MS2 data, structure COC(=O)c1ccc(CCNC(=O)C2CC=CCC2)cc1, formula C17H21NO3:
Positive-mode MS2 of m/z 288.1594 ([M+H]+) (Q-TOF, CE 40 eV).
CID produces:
[
77.039 / 7 <C6H5+>
79.054 / 4 <C6H7+>
81.070 / 9 <C6H9+>
91.054 / 20 <C7H7+>
103.054 / 33 <C8H7+>
105.070 / 6 <C8H9+>
117.070 / 8 <C9H9+>
119.086 / 6 <C9H11+>
130.066 / 4 <C9H8N+>
131.050 / 100 <C9H7O+>
148.077 / 6 <C9H10NO+>
163.076 / 15 <C10H11O2+>
]
CCS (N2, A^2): 170.2
